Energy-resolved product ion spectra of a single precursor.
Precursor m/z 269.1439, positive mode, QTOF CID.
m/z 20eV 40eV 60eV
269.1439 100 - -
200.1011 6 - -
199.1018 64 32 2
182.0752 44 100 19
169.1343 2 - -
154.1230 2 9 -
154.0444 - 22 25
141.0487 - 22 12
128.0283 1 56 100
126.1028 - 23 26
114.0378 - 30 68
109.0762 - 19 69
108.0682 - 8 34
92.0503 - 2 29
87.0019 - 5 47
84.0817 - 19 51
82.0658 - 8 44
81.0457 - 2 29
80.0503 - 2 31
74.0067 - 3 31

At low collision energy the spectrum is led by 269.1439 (C12H21N4OS+); at high energy, 128.0283 (C4H6N3S+) takes over.
ADDUCT: [M+H]+
FORMULA: C12H20N4OS
SMILES: CCCC(=O)NC1CCCN(c2nc(C)ns2)C1
